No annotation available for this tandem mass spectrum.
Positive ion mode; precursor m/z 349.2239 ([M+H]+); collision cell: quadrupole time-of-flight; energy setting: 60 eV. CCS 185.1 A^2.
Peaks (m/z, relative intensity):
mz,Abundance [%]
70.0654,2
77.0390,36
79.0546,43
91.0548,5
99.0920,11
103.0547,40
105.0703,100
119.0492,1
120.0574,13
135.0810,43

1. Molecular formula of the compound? C18H28N4O3
2. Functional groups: amide; methoxy; tertiary amine; urea; benzene ring; piperazine
3. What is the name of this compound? 1-(3-{4-[1-(2-methoxyphenyl)ethyl]piperazin-1-yl}propanoyl)-3-methylurea
4. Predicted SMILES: CNC(=O)NC(=O)CCN1CCN(C(C)c2ccccc2OC)CC1
